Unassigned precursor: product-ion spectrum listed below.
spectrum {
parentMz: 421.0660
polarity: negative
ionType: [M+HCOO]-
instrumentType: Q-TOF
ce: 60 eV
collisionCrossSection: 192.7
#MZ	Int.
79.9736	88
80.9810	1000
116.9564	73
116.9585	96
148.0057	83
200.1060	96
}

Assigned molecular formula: C15H21ClN2O3S2
Assigned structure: CN(CC(=O)NCCC1=CCCCC1)S(=O)(=O)c1ccc(Cl)s1
